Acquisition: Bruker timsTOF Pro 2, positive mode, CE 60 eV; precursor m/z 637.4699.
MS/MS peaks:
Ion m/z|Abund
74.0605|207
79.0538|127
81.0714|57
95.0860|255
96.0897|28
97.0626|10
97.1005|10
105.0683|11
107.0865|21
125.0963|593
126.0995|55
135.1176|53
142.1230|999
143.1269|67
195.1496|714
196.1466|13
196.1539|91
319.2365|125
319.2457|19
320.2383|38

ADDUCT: [2M+H]+
NEUTRAL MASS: 318.2307
PRECURSOR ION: C38H61N4O4+
FRAGMENTS: 195.1496 C11H19N2O+; 142.1230 C8H16NO+; 125.0963 C8H13O+
FORMULA: C19H30N2O2
RDBE: 6
GROUPS: urea
SMILES: C(=O)(NC1CCOC2(CCC2)C1)NC1CC2CC1C1CCCC21
NAME: 3-{5-oxaspiro[3.5]nonan-8-yl}-1-{tricyclo[5.2.1.0,2,6]decan-8-yl}urea
